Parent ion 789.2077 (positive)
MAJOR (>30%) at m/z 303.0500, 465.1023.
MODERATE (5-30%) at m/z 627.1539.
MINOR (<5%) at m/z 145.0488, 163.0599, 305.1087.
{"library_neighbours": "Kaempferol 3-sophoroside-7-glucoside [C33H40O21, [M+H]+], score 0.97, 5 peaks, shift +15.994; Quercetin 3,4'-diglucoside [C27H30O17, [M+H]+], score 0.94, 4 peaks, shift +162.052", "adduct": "[M+H]+", "neutral_mass": "788.2011", "formula": "C33H40O22", "neutral_losses": "C6H10O5 (an anhydrohexose) to 627.1539", "class": "Phenylpropanoids and polyketides / Flavonoids", "name": "Quercetin 3-O-beta-D-glucose-7-O-beta-D-gentiobioside", "smiles": "O=c1c(OC2OC(CO)C(O)C(O)C2O)c(-c2ccc(O)c(O)c2)oc2cc(OC3OC(COC4OC(CO)C(O)C(O)C4O)C(O)C(O)C3O)cc(O)c12", "reported_from": "Gleditsia triacanthos", "instrument": "Orbitrap ID-X", "collision_energy": "15% (normalized)"}
